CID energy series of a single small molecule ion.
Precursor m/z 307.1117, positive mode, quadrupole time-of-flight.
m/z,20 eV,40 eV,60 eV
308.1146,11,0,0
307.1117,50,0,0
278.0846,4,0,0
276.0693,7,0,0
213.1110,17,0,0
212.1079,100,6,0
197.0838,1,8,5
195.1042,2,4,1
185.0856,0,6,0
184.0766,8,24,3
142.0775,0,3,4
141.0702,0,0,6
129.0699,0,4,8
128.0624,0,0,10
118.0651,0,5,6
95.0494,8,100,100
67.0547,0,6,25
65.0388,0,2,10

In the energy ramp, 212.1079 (C14H14NO+) starts as the base peak and 95.0494 (C6H7O+) ends as it.
Adduct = [M+H]+
Formula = C15H18N2O3S
Smiles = CNS(=O)(=O)c1ccc2c(c1)N(C(=O)C1=CCCC1)CC2
Name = 1-(cyclopent-1-ene-1-carbonyl)-N-methyl-2,3-dihydro-1H-indole-6-sulfonamide
